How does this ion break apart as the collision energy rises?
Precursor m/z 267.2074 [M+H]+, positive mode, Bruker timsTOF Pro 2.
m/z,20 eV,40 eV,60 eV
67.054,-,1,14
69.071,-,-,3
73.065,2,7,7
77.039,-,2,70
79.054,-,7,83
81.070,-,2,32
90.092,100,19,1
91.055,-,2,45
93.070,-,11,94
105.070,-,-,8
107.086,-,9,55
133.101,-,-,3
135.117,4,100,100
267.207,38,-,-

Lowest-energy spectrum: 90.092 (C4H12NO+) on top. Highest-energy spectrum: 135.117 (C10H15+) on top.
- Assigned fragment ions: 135.117 C10H15+, 107.086 C8H11+, 93.070 C7H9+, 90.092 C4H12NO+, 81.070 C6H9+, 79.054 C6H7+
- Which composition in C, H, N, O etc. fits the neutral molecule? C15H26N2O2
- Assigned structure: CC(C)(CO)NC(=O)NC12CC3CC(CC(C3)C1)C2
